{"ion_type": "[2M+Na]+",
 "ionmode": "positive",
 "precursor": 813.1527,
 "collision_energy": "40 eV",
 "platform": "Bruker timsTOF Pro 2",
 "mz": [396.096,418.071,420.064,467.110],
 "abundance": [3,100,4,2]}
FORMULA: C18H19Cl2N3O3
PRECURSOR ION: C36H38Cl4N6NaO6+
